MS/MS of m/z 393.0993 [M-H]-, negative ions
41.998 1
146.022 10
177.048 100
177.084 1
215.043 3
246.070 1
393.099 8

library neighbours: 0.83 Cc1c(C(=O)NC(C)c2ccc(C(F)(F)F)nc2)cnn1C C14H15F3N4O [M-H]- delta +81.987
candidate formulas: C18H17F3N4OS (-2.4 ppm), C12H25ClF2N4O2S2 (-2.5 ppm), C13H20F5N2O4P (-3.8 ppm); 93 CHNOPSFCl formulas within 5 ppm
formula: C18H17F3N4OS
smiles: Cc1nn(CCNC(=O)c2ccc(C(F)(F)F)nc2)c(C)c1-c1ccsc1
instrument: Orbitrap ID-X
collision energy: NCE 30
